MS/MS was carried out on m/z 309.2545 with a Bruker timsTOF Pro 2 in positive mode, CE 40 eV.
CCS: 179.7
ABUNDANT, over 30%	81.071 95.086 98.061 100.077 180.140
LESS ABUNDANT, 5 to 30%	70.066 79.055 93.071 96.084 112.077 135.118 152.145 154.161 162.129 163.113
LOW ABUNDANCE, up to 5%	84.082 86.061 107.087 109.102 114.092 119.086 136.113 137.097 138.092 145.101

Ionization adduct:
[M+H]+
MolecularFormula:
C18H32N2O2
Annotation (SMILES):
O=C(NCCC1CCCOC1)N1CCCC1CC1CCCC1
